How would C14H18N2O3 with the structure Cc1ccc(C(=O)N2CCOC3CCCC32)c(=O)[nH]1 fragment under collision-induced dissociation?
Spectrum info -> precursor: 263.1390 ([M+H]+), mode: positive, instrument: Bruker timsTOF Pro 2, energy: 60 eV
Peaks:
**30-100%** 80.0498 [C5H6N+]; 108.0451 [C6H6NO+]; 136.0399 [C7H6NO2+]
**5-30%** 81.0336 [C5H5O+]; 128.1084 [C7H14NO+]
**0-5%** 66.0342 [C4H4N+]; 78.0334 [C5H4N+]
Ion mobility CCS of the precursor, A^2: 156.1
